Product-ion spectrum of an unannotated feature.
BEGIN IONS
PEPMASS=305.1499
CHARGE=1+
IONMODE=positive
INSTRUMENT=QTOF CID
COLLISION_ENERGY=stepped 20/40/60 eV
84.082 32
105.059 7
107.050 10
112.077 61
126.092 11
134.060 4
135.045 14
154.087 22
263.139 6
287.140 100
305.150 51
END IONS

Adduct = [M+H]+
Neutral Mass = 304.1423
Precursor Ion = C16H21N2O4+
Fragments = 287.140 C16H19N2O3+; 154.087 C8H12NO2+; 135.045 C8H7O2+; 112.077 C6H10NO+; 84.082 C5H10N+
Neutral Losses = H2O (water) to 287.140
Formula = C16H20N2O4
Rdbe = 8
Smiles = CC(=O)N1CCCC(C(=O)NCc2ccc(C(=O)O)cc2)C1
